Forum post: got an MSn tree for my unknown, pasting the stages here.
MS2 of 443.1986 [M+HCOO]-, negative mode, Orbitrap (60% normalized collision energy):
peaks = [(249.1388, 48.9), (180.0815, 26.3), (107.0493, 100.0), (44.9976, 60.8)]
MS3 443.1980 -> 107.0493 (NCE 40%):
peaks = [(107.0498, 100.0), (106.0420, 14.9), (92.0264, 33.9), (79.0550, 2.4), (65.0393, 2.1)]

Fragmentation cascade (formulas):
C24H28FN2O5- -(C17H21FN2O4)-> C7H7O-
{"formula": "C23H27FN2O3", "smiles": "Cc1cccc(OCC(=O)N2CCCC(C)(C(=O)NCc3cccc(F)c3)C2)c1", "name": "N-[(3-FLUOROPHENYL)METHYL]-3-METHYL-1-[2-(3-METHYLPHENOXY)ACETYL]PIPERIDINE-3-CARBOXAMIDE"}
